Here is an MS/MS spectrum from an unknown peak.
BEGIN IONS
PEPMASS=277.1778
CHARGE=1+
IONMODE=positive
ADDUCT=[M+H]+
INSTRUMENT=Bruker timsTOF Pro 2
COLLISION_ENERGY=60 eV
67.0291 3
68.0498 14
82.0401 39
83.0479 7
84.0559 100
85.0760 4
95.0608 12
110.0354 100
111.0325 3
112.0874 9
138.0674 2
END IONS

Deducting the [M+H]+ adduct from the precursor gives 277.1778 - 1.0073 = 276.1705 Da.
Mass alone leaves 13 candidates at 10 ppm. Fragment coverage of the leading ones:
C15H23F3O +1.5 ppm, 87%
C10H21FN6O2 -1.7 ppm, 66%
C13H20N6O +2.4 ppm, 99%
C11H25N4O2P -3.6 ppm, 66%
C17H24O3 -7.3 ppm, 88%
m/z 95.0608: C5H7N2+ (C13H20N6O); unassigned (C17H24O3).
Top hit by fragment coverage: C13H20N6O [+2.4 ppm, RDBE 7]
Here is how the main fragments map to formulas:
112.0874 C5H10N3+, loss of C8H11N3O
110.0354 C4H4N3O+, loss of C9H17N3
95.0608 C5H7N2+, loss of C8H14N4O
84.0559 C3H6N3+, loss of C10H15N3O
82.0401 C3H4N3+, loss of C10H17N3O
67.0291 C3H3N2+, loss of C10H18N4O
Rough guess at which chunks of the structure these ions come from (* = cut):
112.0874 *Nc1cnn(CC)c1
95.0608 *c1cnn(CC)c1
Identified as CCn1cc(NC(=O)Nc2ccnn2CC(C)C)cn1 (molecular formula C13H20N6O).
